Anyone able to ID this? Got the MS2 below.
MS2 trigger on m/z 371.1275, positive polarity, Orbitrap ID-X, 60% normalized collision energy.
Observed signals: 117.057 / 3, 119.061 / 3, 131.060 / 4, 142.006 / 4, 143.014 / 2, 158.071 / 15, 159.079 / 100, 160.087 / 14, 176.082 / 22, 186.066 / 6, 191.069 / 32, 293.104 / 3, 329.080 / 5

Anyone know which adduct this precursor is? [M+H]+. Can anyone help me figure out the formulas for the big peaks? 329.080 C16H14ClN4O2+, 186.066 C10H8N3O+, 160.087 C9H10N3+, 159.079 C9H9N3+, 158.071 C9H8N3+. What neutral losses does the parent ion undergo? C3H6 (propene) to 329.080. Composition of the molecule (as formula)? C19H19ClN4O2. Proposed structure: c1cc(OCCC)c(Cl)cc1NC(=O)c1cncc(-c2cnn(C)c2)c1.
